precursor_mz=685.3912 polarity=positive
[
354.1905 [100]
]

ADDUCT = [2M+Na]+
FORMULA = C17H25N5O2
FRAGMENTS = 354.1905 C17H25N5NaO2+
INSTRUMENT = Bruker timsTOF Pro 2
COLLISION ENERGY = 40 eV
CCS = 281.1
